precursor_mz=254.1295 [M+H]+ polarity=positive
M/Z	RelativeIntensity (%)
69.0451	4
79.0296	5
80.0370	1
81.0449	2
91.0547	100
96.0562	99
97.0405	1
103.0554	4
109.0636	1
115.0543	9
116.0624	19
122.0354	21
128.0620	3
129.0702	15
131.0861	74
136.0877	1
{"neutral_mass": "253.1215", "formula": "C15H15N3O", "fragments": "131.0861 C10H11+; 129.0702 C10H9+; 122.0354 C5H4N3O+; 116.0624 C9H8+; 115.0543 C9H7+; 96.0562 C4H6N3+; 91.0547 C7H7+; 79.0296 C4H3N2+", "smiles": "O=C(Nc1cnccn1)C(c1ccccc1)C1CC1", "instrument": "Bruker timsTOF Pro 2", "collision_energy": "40 eV", "ccs": "163.8"}
